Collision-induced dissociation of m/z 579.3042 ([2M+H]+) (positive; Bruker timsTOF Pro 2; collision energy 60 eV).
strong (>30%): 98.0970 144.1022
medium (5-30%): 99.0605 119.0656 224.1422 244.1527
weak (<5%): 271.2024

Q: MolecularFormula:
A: C14H21F2NO3
Q: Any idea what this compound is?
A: 1-(4,4-difluorocyclohexanecarbonyl)-3-methylpiperidine-2-carboxylic acid
Q: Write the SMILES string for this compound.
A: CC1CCCN(C(=O)C2CCC(F)(F)CC2)C1C(=O)O
